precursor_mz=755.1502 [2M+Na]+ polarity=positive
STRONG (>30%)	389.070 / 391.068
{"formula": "C17H19ClN2O3S", "instrument": "Bruker timsTOF Pro 2", "collision_energy": "20 eV", "ccs": "277.8"}
